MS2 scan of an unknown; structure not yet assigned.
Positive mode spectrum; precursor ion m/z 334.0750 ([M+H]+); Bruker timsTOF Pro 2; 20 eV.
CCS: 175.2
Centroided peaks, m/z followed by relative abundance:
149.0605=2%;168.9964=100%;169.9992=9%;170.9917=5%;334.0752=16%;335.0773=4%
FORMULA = C16H15NO5S
SMILES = c12ccccc1OCC(CNC(=O)c1ccc(C(=O)OC)s1)O2
